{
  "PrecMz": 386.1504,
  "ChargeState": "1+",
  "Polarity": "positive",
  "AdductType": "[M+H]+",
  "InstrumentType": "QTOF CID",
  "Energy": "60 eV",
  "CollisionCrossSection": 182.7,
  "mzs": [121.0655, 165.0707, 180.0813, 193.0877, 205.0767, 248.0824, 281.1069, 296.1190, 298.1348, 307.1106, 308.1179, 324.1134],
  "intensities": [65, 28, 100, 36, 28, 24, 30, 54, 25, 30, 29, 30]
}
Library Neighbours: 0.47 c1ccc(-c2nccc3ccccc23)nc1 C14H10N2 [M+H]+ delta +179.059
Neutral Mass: 385.1426
Formula: C23H19N3O3
Fragments: 324.1134 C21H14N3O+; 180.0813 C13H10N+; 121.0655 C8H9O+
Groups: amide, methoxy, benzene ring
Smiles: COC(C(=O)Nc1ccccc1-c1nc2ccccc2[nH]c1=O)c1ccccc1
Name: 2-methoxy-N-[2-(3-oxo-3,4-dihydroquinoxalin-2-yl)phenyl]-2-phenylacetamide
